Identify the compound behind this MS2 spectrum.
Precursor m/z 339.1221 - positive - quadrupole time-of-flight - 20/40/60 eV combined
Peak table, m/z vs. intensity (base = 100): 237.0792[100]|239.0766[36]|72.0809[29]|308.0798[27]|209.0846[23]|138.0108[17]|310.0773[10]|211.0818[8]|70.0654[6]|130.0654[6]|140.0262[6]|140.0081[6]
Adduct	[M+H]+
Neutral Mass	338.1146
Precursor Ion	C15H20ClN4O3+
Neutral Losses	CH5N (methylamine) to 308.0798
Formula	C15H19ClN4O3
Rdbe	8
Groups	amide; lactam; imide; tertiary amine; urea; benzene ring; aryl chloride
Smiles	CNC(=O)NC(=O)CN(C)C1CCN(c2ccccc2Cl)C1=O
Name	1-(2-{[1-(2-chlorophenyl)-2-oxopyrrolidin-3-yl](methyl)amino}acetyl)-3-methylurea
